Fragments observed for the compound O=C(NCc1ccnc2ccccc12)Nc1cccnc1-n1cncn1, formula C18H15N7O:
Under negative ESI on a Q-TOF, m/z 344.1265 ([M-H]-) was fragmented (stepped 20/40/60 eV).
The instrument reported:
106.0408,5(C5H4N3-) 133.0516,100 143.0618,7 160.0621,76(C7H6N5-) 183.0564,6(C11H7N2O-)
Collision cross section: 193.6
